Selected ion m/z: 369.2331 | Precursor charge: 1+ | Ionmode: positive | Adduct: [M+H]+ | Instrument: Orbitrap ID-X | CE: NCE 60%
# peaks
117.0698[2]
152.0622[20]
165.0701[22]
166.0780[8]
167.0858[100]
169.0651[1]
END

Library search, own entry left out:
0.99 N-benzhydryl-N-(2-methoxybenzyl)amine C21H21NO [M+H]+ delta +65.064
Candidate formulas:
C13H27F3N8O (-0.5 ppm), C26H28N2 (+1.6 ppm), C25H33Cl (-3.4 ppm); 18 CHNOPSFCl formulas within 5 ppm
What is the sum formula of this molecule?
C26H28N2
Functional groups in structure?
tertiary amine; benzene ring; piperazine
Deduced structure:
C(=Cc1ccccc1)CN1CCN(C(c2ccccc2)c2ccccc2)CC1
What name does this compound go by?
cinnarizine
